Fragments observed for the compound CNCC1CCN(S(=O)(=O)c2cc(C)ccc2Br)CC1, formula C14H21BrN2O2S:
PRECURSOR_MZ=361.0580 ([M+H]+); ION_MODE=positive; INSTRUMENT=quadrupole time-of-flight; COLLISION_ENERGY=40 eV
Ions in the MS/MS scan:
168.9655 100 C7H6Br+
196.9718 41
232.9271 38 C7H6BrO2S+
330.0172 34 C13H17BrNO2S+
90.0467 11 C7H6+
97.0892 10 C6H11N+
96.0812 9 C6H10N+
CCS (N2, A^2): 169.6
